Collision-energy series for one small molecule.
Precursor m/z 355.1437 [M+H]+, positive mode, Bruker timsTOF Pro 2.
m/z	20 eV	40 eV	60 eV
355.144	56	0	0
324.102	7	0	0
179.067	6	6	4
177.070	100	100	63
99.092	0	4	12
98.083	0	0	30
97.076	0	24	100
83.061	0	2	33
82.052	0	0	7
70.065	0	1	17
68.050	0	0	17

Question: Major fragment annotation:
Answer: 99.092 C5H11N2+; 98.083 C5H10N2+; 97.076 C5H9N2+; 83.061 C4H7N2+; 70.065 C4H8N+; 68.050 C4H6N+
Question: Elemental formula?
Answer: C15H22N4O4S
Question: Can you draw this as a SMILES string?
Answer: CNC(=O)c1cccc(NC(=O)CN2CCN(S(C)(=O)=O)CC2)c1
